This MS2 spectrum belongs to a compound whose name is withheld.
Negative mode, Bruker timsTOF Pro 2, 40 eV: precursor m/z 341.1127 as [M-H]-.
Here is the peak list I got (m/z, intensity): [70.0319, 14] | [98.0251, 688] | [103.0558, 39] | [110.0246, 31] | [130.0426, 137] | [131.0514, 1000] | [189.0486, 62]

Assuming [M-H]-, subtracting the adduct gives 341.1127 + 1.0073 = 342.1200 Da for the neutral.
Formula: C16H17F3N2O3, +2.5 ppm, RDBE 8 (one of 76 candidates at 10 ppm).
Candidate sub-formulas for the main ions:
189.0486 C7H7F2N2O2-, loss of C9H9FO
130.0426 C9H6O-, loss of C7H10F3N2O2
110.0246 C5H4NO2-, loss of C11H12F3NO
103.0558 C8H7-, loss of C8H9F3N2O3
98.0251 C4H4NO2-, loss of C12H12F3NO
Rough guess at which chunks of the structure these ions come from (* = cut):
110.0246 *C(=O)C1CC(=O)N(*)C1
Top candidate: N-(4-hydroxy-2,3-dihydro-1H-inden-1-yl)-5-oxo-1-(2,2,2-trifluoroethyl)pyrrolidine-3-carboxamide, C16H17F3N2O3, SMILES Oc1cccc2c1CCC2NC(=O)C1CC(=O)N(CC(F)(F)F)C1
